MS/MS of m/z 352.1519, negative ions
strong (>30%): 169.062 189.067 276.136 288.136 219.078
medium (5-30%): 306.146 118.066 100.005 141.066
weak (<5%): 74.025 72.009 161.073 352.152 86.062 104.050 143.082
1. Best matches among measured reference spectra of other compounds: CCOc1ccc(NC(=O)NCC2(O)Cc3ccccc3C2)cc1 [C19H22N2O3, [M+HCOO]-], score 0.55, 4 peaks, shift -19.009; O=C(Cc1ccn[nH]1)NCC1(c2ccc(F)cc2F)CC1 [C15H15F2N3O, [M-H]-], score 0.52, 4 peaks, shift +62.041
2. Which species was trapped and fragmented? [M+HCOO]-
3. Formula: C15H21N3O4
4. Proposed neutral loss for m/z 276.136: C2H4O3
5. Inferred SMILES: O=C(NCC(=O)N1CCOCC1)NC(CO)c1ccccc1
6. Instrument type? Bruker timsTOF Pro 2
7. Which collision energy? stepped 20/40/60 eV
8. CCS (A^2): 182.4
